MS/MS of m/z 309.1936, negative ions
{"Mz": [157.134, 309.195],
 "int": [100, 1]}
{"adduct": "[M-H]-", "formula": "C15H26N4O3", "fragments": "157.134 C8H17N2O-", "smiles": "CCN(CC(=O)NC(C)(C)C)C(=O)NCc1nc(C)c(C)o1", "instrument": "Bruker timsTOF Pro 2", "collision_energy": "20 eV", "ccs": "178.6"}
